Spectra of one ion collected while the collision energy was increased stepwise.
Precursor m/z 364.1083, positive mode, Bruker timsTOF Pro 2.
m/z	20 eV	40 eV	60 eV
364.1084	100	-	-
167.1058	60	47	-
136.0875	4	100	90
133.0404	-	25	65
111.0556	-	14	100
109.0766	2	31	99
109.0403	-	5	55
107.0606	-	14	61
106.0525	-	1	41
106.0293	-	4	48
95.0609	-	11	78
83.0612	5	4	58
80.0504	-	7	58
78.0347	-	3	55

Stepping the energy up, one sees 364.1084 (C15H18N5O4S+) lose its lead to 111.0556 (C5H7N2O+).
{"adduct": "[M+H]+", "fragments": "136.0875 C7H10N3+; 133.0404 C7H5N2O+; 111.0556 C5H7N2O+; 109.0766 C6H9N2+; 109.0403 C5H5N2O+; 107.0606 C6H7N2+; 106.0525 C6H6N2+; 106.0293 C6H4NO+", "formula": "C15H17N5O4S", "smiles": "Cc1noc2ncc(S(=O)(=O)N3CCOC(c4cnn(C)c4)C3)cc12", "name": "2-(1-methyl-1H-pyrazol-4-yl)-4-({3-methyl-[1,2]oxazolo[5,4-b]pyridin-5-yl}sulfonyl)morpholine"}
